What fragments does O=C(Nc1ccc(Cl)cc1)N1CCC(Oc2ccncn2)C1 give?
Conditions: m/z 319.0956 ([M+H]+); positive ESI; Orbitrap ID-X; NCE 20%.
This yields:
70.0648 84
96.0440 9
97.0392 13
149.0705 4
192.0764 85
223.0633 100
319.0956 3
